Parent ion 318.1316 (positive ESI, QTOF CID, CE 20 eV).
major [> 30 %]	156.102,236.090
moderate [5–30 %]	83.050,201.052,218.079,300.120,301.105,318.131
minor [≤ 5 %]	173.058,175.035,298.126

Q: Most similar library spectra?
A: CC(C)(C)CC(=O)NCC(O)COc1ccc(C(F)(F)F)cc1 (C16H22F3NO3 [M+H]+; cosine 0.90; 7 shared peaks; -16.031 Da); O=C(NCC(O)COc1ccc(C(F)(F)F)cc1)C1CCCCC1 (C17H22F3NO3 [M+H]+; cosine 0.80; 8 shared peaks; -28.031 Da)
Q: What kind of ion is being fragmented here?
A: [M+H]+
Q: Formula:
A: C15H18F3NO3
Q: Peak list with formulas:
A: 300.120 C15H17F3NO2+; 236.090 C10H13F3NO2+; 218.079 C10H11F3NO+; 201.052 C10H8F3O+; 156.102 C8H14NO2+
Q: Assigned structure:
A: O=C(NCC(O)COc1ccc(C(F)(F)F)cc1)C1CCC1
Q: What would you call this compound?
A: N-{2-hydroxy-3-[4-(trifluoromethyl)phenoxy]propyl}cyclobutanecarboxamide
